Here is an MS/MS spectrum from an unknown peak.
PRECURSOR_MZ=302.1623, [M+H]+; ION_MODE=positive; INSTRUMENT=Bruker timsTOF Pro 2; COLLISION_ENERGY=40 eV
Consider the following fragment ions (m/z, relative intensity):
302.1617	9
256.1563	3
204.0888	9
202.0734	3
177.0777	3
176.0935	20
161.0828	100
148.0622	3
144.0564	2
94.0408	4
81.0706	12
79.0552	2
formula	C15H19N5O2
smiles	CC1(C)CCC(c2nc(-c3cnc(C4CC4)nc3N)no2)O1
